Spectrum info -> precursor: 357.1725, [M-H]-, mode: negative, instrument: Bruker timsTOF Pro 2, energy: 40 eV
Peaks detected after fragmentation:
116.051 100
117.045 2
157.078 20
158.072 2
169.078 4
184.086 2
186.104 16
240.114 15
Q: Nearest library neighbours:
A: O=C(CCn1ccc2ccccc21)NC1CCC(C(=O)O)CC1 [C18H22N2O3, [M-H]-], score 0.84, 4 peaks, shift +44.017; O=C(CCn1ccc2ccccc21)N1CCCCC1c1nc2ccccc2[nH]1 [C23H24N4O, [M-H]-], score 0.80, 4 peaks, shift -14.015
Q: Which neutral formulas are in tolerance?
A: C22H22N4O (+1.2 ppm), C16H24F2N4O3 (-5.2 ppm), C11H30N6O3S2 (-6.4 ppm), C15H27N4O4P (+7.8 ppm); 59 CHNOPSFCl formulas within 10 ppm
Q: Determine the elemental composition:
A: C22H22N4O
Q: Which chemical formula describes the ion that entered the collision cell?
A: C22H21N4O-
Q: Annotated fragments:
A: 240.114 C14H14N3O-, 186.104 C11H12N3-, 169.078 C11H9N2-, 157.078 C10H9N2-, 116.051 C8H6N-
Q: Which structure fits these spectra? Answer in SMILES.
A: O=C(CCn1ccc2ccccc21)N1CCCC1c1nc2ccccc2[nH]1
